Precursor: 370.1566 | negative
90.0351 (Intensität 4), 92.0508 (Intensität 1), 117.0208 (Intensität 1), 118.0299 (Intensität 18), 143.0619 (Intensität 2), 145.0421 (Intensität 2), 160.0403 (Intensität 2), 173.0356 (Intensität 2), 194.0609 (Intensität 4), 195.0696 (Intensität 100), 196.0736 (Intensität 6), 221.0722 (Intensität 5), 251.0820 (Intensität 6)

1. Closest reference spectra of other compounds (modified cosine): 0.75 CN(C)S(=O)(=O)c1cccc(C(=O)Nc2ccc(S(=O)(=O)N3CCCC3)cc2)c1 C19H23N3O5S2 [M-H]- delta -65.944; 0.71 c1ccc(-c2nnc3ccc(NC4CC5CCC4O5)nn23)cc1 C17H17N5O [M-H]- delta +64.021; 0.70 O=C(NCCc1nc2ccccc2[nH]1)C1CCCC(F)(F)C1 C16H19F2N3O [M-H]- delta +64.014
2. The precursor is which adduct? [M-H]-
3. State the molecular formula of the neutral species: C23H21N3O2
4. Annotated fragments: 251.0820 C15H11N2O2-, 221.0722 C14H9N2O-, 195.0696 C13H9NO-, 118.0299 C7H4NO-, 90.0351 C6H4N-
5. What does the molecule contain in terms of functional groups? amide, benzene ring, pyridine, pyrrolidine
6. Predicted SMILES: O=C(Nc1ccc(C(=O)N2CCCC2c2cccnc2)cc1)c1ccccc1
7. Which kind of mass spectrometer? Bruker timsTOF Pro 2
8. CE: 60 eV
9. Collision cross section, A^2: 201.2
